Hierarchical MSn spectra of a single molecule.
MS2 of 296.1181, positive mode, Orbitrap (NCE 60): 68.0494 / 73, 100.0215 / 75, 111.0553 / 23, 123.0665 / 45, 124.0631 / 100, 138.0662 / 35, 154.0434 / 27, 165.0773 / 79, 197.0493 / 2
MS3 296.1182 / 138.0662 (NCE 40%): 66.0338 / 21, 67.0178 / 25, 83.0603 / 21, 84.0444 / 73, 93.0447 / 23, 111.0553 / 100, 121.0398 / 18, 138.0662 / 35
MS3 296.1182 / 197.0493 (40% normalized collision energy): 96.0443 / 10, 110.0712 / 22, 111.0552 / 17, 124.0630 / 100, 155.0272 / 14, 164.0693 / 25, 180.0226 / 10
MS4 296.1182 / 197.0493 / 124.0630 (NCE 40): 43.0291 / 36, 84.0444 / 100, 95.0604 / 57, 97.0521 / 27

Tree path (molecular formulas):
C12H18N5O2S+, minus C6H10N2OS gives C6H8N3O+
Adduct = [M+H]+
Formula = C12H17N5O2S
Smiles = COC(C)(C)c1nsc(NCc2nc(C)cc(=O)[nH]2)n1
